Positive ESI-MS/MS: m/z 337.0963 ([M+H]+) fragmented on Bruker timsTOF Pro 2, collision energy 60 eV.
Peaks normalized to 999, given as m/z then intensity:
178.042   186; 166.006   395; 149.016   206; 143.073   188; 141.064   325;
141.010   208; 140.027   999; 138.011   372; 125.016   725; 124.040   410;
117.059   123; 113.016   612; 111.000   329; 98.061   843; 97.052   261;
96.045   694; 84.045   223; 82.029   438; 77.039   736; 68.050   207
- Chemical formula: C16H17ClN2O4
- Proposed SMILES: CCOC(=O)C(NC(=O)c1oc(C)nc1C)c1ccc(Cl)cc1
